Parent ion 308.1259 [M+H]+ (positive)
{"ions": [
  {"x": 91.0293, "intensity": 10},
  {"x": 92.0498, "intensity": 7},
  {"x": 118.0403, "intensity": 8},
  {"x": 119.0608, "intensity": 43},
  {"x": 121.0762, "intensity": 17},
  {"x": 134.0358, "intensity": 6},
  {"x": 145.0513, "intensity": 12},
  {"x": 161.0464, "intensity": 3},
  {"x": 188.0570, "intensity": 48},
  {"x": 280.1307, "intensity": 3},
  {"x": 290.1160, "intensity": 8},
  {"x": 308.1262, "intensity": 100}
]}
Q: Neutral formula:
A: C15H13N7O
Q: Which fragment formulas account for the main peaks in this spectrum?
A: 188.0570 C8H6N5O+, 145.0513 C7H5N4+, 121.0762 C7H9N2+, 119.0608 C7H7N2+, 91.0293 C5H3N2+
Q: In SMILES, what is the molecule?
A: O=C(Nc1ccc(-n2cncn2)cn1)c1ccnc(C2CC2)n1
Q: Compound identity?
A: 2-cyclopropyl-N-[5-(1H-1,2,4-triazol-1-yl)pyridin-2-yl]pyrimidine-4-carboxamide
Q: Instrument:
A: Bruker timsTOF Pro 2
Q: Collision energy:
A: stepped 20/40/60 eV
Q: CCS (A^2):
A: 176.2
